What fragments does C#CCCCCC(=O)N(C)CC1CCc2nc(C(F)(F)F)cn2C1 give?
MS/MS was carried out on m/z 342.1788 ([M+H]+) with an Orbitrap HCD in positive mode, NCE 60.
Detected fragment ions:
44.049 <69> C2H6N+; 53.038 <21> C4H5+; 55.054 <8> C4H7+; 58.028 <6> C2H4NO+; 65.038 <5> C5H5+; 67.054 <7> C5H7+; 72.081 <6> C4H10N+; 79.054 <100> C6H7+; 81.070 <84> C6H9+; 84.080 <48> C5H10N+; 95.049 <11> C6H7O+; 143.041 <11> C6H5F2N2+; 149.032 <11> C5H4F3N2+; 151.048 <5> C5H6F3N2+; 163.048 <36> C6H6F3N2+; 163.066 <16> C9H8FN2+; 168.049 <11> C8H6F2N2+; 183.073 <78> C9H9F2N2+; 203.079 <92> C9H10F3N2+
